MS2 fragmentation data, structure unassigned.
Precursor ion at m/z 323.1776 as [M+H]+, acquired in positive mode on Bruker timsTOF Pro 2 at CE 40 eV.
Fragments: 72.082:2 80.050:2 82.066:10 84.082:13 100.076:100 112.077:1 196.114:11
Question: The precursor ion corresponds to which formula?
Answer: C17H24FN2O3+
Question: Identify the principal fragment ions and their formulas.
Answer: 196.114 C11H15FNO+; 100.076 C5H10NO+; 84.082 C5H10N+
Question: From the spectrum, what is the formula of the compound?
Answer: C17H23FN2O3
Question: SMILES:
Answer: CC1OCCNC1C(=O)N1CCC(Oc2ccc(F)cc2)CC1
Question: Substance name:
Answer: (2R,3S)-3-[4-(4-fluorophenoxy)piperidine-1-carbonyl]-2-methylmorpholine
